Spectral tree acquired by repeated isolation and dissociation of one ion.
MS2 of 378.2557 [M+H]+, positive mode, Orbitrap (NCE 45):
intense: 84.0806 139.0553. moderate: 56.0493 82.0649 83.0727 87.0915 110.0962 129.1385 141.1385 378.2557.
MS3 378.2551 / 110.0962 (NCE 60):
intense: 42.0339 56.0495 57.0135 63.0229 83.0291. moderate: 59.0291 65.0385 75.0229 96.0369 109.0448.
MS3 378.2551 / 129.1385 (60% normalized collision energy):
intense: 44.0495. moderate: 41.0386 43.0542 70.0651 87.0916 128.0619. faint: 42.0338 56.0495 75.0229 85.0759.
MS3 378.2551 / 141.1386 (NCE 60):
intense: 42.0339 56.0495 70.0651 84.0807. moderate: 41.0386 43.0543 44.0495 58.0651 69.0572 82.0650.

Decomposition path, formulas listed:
C21H33FN3O2+, minus C14H21FN2O2 gives C7H12N+
C21H33FN3O2+, minus C14H16FNO2 gives C7H17N2+
C21H33FN3O2+, minus C13H16FNO2 gives C8H17N2+
Elemental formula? C21H32FN3O2. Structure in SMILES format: CC(Oc1cccc(F)c1)C(=O)N1CCC(N2CCN(C(C)C)CC2)CC1.
